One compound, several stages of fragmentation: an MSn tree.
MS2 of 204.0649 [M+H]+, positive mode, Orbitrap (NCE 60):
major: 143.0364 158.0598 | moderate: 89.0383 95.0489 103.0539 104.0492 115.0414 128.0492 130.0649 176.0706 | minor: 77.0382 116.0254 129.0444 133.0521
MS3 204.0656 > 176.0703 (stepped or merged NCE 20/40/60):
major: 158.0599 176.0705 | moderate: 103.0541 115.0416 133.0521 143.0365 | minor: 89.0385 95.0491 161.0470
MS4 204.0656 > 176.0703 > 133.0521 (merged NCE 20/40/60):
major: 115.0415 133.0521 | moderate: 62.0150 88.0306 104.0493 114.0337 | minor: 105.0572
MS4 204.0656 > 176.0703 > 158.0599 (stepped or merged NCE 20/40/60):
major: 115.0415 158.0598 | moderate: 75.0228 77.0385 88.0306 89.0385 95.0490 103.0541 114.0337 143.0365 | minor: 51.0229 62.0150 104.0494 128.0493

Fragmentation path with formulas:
C11H10NO3+ -(CO)-> C10H10NO2+ -(C2H3O)-> C8H7NO+
C11H10NO3+ -(CO)-> C10H10NO2+ -(H2O)-> C10H8NO+
FORMULA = C11H9NO3
SMILES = COc1ccc2nc(C(=O)O)ccc2c1
